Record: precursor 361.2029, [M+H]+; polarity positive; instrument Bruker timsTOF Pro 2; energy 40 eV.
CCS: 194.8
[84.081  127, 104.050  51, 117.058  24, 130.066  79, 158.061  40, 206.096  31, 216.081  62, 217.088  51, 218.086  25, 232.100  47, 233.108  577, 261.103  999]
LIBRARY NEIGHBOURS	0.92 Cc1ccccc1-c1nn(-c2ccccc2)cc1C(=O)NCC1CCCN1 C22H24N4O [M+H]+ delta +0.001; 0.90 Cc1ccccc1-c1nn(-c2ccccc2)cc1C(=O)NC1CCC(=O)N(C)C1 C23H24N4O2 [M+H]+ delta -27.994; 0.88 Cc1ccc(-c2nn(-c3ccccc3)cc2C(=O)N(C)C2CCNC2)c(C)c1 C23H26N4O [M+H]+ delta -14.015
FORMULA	C22H24N4O
FRAGMENTS	261.103 C17H13N2O+, 233.108 C16H13N2+, 217.088 C16H11N+, 216.081 C16H10N+, 84.081 C5H10N+
SMILES	Cc1ccccc1-c1nn(-c2ccccc2)cc1C(=O)NC1CCCNC1
